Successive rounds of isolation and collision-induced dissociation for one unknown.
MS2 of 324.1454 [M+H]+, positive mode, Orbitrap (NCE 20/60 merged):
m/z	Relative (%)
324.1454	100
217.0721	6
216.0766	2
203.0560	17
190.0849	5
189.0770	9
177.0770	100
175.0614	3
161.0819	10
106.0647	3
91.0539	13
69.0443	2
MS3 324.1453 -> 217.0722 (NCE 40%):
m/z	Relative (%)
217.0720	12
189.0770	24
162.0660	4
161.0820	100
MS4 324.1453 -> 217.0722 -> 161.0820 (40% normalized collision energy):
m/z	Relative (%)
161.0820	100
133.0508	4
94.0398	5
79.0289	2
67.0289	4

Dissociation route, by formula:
C17H18N5O2+ -(C7H9N)-> C10H9N4O2+ -(C2O2)-> C8H9N4+
Formula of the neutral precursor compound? C17H17N5O2. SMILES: C(C(=O)NCc1ccccc1)n1cnc2nc3n(c2c1=O)CCC3.
